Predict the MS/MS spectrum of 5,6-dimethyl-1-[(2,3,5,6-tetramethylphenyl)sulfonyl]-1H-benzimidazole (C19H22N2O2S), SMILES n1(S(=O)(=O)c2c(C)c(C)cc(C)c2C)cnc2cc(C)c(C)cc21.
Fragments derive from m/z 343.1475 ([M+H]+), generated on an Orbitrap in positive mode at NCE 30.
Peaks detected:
ProductMz    Rel. Int.    Ion
======================================
133.1010     1.00         C10H13+
146.0837     0.05         C9H10N2+
151.1116     0.55
161.1072     0.22
202.1226     0.05
279.1855     0.08
343.1471     0.04         C19H23N2O2S+
